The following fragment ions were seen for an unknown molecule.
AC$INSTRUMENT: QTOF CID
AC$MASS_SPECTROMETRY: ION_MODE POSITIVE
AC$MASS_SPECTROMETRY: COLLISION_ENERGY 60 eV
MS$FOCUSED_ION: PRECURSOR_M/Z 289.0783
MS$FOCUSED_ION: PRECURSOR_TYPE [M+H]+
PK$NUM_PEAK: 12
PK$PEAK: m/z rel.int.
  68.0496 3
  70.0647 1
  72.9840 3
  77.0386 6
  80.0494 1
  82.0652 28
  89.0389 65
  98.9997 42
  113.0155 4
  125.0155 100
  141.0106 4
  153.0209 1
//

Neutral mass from [M+H]+: 289.0783 - 1.0073 = 288.0710 Da.
53 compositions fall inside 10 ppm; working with C12H17ClN2O2S (+3.8 ppm; RDBE 5).
Major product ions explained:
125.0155 C7H6Cl+, loss of C5H12N2O2S; chlorobenzyl
113.0155 C6H6Cl+, loss of C6H12N2O2S
89.0389 C7H5+, loss of C5H13ClN2O2S
82.0652 C5H8N+, loss of C7H10ClNO2S
77.0386 C6H5+, loss of C6H13ClN2O2S; phenyl
Identified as Cc1ccc(S(=O)(=O)N2CCC(CN)C2)c(Cl)c1 (molecular formula C12H17ClN2O2S).
